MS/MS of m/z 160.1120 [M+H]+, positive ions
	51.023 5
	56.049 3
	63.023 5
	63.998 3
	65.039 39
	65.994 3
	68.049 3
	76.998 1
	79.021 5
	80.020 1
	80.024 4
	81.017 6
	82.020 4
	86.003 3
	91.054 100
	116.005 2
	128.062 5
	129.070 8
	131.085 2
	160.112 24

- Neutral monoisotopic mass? 159.1048
- Molecular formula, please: C11H13N
- Note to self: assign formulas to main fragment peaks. 129.070 C10H9+, 128.062 C10H8+, 91.054 C7H7+, 65.039 C5H5+, 63.023 C5H3+, 51.023 C4H3+
- Groups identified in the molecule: tertiary amine, benzene ring, alkyne
- Elucidated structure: C(C#C)N(C)Cc1ccccc1
- Compound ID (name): pargyline
- Instrument: Orbitrap ID-X, MSn scans merged into one pseudo-MS2
- Collision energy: stepped or merged NCE 15/20/40/60
